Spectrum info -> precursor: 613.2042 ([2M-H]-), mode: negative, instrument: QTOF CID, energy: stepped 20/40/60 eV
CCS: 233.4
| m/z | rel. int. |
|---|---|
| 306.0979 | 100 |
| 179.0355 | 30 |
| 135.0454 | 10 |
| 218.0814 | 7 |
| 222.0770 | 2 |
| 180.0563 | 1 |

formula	C15H17NO6
smiles	O=C(O)CC1CN(C(=O)c2cccc3c2OCCO3)CCO1
